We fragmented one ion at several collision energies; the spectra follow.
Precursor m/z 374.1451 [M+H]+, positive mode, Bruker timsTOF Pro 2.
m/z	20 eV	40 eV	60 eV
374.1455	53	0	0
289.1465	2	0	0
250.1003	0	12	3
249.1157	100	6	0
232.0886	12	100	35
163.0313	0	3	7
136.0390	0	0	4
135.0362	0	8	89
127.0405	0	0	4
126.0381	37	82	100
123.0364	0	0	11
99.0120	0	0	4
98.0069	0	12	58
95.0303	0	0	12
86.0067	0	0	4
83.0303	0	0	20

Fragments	249.1157 C12H14FN4O+, 232.0886 C12H11FN3O+, 95.0303 C6H4F+
Formula	C18H20FN5OS
Smiles	CCCc1nc(C(=O)NC(CC)c2nccs2)nn1-c1ccccc1F
Name	1-(2-fluorophenyl)-5-propyl-N-[1-(1,3-thiazol-2-yl)propyl]-1H-1,2,4-triazole-3-carboxamide
